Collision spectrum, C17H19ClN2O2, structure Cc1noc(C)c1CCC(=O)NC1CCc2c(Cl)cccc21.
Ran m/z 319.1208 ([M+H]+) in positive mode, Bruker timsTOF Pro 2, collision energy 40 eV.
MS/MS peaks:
**Tall (> 30 %)** 115.054 [C9H7+],116.062 [C9H8+],151.032 [C9H8Cl+]
**Medium (5–30 %)** 110.060 [C6H8NO+]
**Short (≤ 5 %)** 86.060 [C4H8NO+],127.086 [C6H11N2O+],169.098 [C8H13N2O2+]
